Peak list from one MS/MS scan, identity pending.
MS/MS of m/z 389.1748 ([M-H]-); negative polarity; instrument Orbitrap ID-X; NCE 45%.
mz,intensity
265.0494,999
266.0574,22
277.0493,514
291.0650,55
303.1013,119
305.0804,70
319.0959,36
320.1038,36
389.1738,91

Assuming [M-H]-, what neutral mass results? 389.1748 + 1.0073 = 390.1821 Da.
Within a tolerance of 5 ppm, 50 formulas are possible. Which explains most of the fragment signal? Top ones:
C12H29Cl2FN8O -1.2 ppm, 97%
C15H24F2N6O4 -1.6 ppm, 97%
C23H28F2OS -2.1 ppm, 100%
C25H26O4 -2.6 ppm, 100%
C10H30N8O4S2 -2.7 ppm, 100%
Result: C25H26O4 (-2.6 ppm, RDBE 13). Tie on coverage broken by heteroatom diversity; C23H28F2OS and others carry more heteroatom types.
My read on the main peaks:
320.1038 C20H16O4-, loss of C5H9
319.0959 C20H15O4-, loss of C5H10
305.0804 C19H13O4-, loss of C6H12
303.1013 C20H15O3-, loss of C5H10O
291.0650 C18H11O4-, loss of C7H14
265.0494 C16H9O4-, loss of C9H16
Portions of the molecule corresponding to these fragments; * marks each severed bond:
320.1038 *CC(C)=CCc1cc(-c2coc3cc(O)ccc3c2=O)ccc1O
319.0959 *CC(C)=CCc1cc(-c2coc3cc(O)ccc3c2=O)ccc1O
305.0804 *C(C)=CCc1cc(-c2coc3cc(O)ccc3c2=O)ccc1O
291.0650 *C(*)=CCc1cc(-c2coc3cc(O)ccc3c2=O)ccc1O
Predicted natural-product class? Shikimates and Phenylpropanoids / Isoflavonoids
Which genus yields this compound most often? Cullen
Best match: Corylifol A (C25H26O4), SMILES CC(C)=CCCC(C)=CCc1cc(-c2coc3cc(O)ccc3c2=O)ccc1O
The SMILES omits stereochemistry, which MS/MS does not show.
